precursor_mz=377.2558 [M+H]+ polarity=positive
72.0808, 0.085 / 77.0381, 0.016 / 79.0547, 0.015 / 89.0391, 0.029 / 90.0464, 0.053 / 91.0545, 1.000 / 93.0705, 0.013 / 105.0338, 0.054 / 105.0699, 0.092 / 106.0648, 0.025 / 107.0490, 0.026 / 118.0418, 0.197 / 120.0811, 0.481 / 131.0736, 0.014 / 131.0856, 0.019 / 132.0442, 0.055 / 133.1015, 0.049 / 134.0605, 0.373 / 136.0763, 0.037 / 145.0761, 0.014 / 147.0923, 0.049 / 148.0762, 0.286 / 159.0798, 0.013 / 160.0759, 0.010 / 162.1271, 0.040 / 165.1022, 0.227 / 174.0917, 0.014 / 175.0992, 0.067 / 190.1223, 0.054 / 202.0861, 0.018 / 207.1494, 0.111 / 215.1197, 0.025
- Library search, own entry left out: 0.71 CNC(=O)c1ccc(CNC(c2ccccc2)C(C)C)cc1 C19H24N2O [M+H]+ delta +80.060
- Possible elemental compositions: C20H32N4O3 (+2.9 ppm), C20H40O2S2 (+4.1 ppm), C15H33ClN8O (+5.2 ppm), C15H32F4N4O2 (+6.3 ppm); 23 CHNOPSFCl formulas within 10 ppm
- Molecular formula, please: C20H32N4O3
- Anyone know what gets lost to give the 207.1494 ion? C8H14N2O2
- Which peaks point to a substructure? 105.0338 = benzoyl, 91.0545 = benzyl/tropylium
- Canonical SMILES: CCCNC(=O)NC(C)(C)C(=O)NCc1ccc(C(=O)N(C)C(C)C)cc1
- MS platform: Bruker timsTOF Pro 2
- Collision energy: 60 eV
- CCS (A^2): 188.6
